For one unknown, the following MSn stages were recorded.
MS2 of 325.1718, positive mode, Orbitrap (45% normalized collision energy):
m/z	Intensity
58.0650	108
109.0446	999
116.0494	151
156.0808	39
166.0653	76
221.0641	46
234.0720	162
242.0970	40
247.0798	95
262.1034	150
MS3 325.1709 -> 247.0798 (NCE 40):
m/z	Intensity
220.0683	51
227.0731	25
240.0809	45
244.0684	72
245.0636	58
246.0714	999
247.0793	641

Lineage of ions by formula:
C20H22FN2O+ -(C3H12NO)-> C17H10FN+
Adduct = [M+H]+
Formula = C20H21FN2O
Name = Escitalopram
Smiles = CN(C)CCCC1(c2ccc(F)cc2)OCc2cc(C#N)ccc21
